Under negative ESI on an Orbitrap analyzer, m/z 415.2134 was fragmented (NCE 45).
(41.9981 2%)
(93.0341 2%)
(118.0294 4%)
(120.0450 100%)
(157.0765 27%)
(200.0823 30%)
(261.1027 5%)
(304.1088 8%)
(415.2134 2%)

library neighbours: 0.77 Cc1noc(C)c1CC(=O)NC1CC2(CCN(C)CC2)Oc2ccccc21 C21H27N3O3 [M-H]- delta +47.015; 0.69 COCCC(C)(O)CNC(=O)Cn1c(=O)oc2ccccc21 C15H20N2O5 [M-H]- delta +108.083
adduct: [M-H]-
neutral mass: 416.2212
candidate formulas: C25H28N4O2 (-1.3 ppm), C16H30FN8O2P (-1.6 ppm), C22H34F2O3S (+2.4 ppm); 49 CHNOPSFCl formulas within 5 ppm
formula: C25H28N4O2
fragments: 304.1088 C18H14N3O2-, 261.1027 C17H13N2O-, 200.0823 C11H10N3O-, 157.0765 C10H9N2-, 120.0450 C7H6NO-
smiles: Cc1[nH]c(-c2ccccc2)nc1C(=O)NC1CC2(CCN(C)CC2)Oc2ccccc21
